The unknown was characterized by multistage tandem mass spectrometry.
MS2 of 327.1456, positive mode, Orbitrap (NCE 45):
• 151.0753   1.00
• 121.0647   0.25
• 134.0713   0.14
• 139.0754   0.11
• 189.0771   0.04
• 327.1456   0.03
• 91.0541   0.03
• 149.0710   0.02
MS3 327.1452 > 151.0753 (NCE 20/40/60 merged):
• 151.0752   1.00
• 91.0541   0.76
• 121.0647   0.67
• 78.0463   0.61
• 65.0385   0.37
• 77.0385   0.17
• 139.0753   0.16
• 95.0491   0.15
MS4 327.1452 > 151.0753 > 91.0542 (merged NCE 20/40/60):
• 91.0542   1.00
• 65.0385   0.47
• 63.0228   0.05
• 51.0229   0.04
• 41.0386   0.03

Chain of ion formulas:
C17H19N4O3+ -(C8H8N4O)-> C9H11O2+ -(C2H4O2)-> C7H7+
adduct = [M+H]+
formula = C17H18N4O3
name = N-[(2,4-dimethoxyphenyl)methyl]-2-methylimidazo[1,2-b]pyridazine-6-carboxamide
smiles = COc1ccc(CNC(=O)c2ccc3nc(C)cn3n2)c(OC)c1
